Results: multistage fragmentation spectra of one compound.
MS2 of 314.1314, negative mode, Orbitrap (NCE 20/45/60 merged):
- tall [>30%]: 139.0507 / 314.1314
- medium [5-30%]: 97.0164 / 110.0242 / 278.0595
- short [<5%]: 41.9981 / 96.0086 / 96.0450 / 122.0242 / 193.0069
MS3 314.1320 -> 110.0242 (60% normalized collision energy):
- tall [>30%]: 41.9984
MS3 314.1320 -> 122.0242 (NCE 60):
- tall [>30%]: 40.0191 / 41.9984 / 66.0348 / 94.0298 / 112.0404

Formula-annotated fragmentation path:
C14H18F2N3O3- -(C9H14F2N2O)-> C5H4NO2-
C14H18F2N3O3- -(C8H14F2N2O)-> C6H4NO2-
- Adduct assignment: [M-H]-
- Write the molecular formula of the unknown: C14H19F2N3O3
- Candidate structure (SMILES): O=C1NC(=O)C2CN(C(=O)NCC3CCCCC3(F)F)CC12
